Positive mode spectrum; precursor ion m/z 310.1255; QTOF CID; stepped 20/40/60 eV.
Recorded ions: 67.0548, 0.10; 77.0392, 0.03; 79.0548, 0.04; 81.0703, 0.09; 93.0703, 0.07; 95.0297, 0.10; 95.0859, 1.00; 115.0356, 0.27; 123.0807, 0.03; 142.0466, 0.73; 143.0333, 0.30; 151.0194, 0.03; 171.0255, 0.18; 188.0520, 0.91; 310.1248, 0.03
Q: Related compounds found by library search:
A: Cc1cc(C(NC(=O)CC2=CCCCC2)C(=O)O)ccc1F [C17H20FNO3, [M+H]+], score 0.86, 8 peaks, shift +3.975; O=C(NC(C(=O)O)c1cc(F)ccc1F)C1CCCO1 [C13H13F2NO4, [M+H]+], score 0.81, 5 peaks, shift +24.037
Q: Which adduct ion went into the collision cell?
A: [M+H]+
Q: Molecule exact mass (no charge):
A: 309.1176
Q: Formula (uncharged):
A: C16H17F2NO3
Q: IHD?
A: 8
Q: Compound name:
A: 2-[2-(cyclohex-1-en-1-yl)acetamido]-2-(2,5-difluorophenyl)acetic acid
Q: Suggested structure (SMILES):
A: O=C(CC1=CCCCC1)NC(C(=O)O)c1cc(F)ccc1F
